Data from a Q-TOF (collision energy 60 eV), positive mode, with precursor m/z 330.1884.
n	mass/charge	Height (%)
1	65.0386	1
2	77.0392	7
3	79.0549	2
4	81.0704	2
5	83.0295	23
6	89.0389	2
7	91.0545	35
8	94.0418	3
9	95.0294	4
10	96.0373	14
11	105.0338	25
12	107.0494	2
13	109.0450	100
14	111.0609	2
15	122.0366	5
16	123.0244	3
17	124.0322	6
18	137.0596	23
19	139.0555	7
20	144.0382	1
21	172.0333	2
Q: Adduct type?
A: [M+H]+
Q: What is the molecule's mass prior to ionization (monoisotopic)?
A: 329.1803
Q: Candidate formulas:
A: C10H25F2N7OS (+0.6 ppm), C17H25F2NO3 (+2.7 ppm), C10H22F3N7O2 (+7.3 ppm); 27 CHNOPSFCl formulas within 10 ppm
Q: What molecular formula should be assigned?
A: C17H25F2NO3
Q: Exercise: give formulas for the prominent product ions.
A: 109.0450 C7H6F+; 105.0338 C7H5O+; 91.0545 C7H7+
Q: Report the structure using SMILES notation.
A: COc1cccc(CN2CCC(O)CC(C)(C)C2)c1OC(F)F
